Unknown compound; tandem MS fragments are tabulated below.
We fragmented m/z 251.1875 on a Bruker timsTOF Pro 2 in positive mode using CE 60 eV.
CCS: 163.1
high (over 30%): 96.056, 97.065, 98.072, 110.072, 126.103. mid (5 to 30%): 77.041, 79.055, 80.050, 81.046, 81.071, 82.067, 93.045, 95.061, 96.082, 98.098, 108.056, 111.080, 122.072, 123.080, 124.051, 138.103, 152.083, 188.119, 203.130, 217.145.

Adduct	[M+H]+
Formula	C13H22N4O
Groups	amide, secondary amine, pyrrolidine, pyrazole
Smiles	C(=O)(Nc1cc(CC)n(C)n1)C1CNCC1(C)C
